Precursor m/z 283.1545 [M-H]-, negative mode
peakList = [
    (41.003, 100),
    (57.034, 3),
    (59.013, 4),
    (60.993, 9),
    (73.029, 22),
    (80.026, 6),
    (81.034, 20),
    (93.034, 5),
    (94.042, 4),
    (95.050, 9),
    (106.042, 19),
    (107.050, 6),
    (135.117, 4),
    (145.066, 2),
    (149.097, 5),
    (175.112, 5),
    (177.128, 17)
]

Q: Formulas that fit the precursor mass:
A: C9H25N4O4P (+1.5 ppm), C15H24O5 (-2.1 ppm), C8H21FN6O4 (+3.3 ppm); 9 CHNOPSFCl formulas within 5 ppm
Q: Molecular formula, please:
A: C15H24O5
Q: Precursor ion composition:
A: C15H23O5-
Q: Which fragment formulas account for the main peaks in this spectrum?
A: 81.034 C5H5O-, 73.029 C3H5O2-, 41.003 C2HO-
Q: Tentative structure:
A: C(CC(=O)OC)C(C=CC=CCCC)C(CO)C(=O)O
Q: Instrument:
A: Orbitrap ID-X
Q: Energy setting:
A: NCE 60
